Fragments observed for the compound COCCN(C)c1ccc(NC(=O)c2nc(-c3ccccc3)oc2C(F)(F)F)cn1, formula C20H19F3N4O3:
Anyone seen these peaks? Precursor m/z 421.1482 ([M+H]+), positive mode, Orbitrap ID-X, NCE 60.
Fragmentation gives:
Abundant, >30%: 176.0820
Less abundant, 5-30%: 214.0479
Low abundance, <5%: 151.0866, 148.0506, 135.0552
